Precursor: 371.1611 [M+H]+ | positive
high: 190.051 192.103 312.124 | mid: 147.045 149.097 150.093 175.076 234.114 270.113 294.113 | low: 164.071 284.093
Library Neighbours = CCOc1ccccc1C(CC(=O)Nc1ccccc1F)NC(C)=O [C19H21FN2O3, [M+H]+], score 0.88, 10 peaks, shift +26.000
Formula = C20H22N2O5
Fragments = 312.124 C18H18NO4+, 192.103 C11H14NO2+, 190.051 C10H8NO3+
Name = 4-[3-acetamido-3-(2-ethoxyphenyl)propanamido]benzoic acid
Smiles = CCOc1ccccc1C(CC(=O)Nc1ccc(C(=O)O)cc1)NC(C)=O
Instrument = Bruker timsTOF Pro 2
Collision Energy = 20 eV
Ccs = 194.8
